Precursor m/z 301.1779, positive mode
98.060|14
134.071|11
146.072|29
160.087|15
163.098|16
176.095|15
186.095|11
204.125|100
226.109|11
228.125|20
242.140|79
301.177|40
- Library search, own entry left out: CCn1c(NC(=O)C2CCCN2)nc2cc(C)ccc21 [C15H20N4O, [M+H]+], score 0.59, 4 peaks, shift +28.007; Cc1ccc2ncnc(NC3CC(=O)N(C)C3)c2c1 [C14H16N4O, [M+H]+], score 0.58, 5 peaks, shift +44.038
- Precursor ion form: [M+H]+
- Neutral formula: C15H20N6O
- Assign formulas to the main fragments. 242.140 C13H16N5+; 204.125 C10H14N5+; 146.072 C8H8N3+
- What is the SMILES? Cc1cc(C)n(-c2ccc(NC3CCC(=O)N(C)C3)nn2)n1
- Instrument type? Bruker timsTOF Pro 2
- Collision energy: 40 eV
- CCS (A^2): 163.6
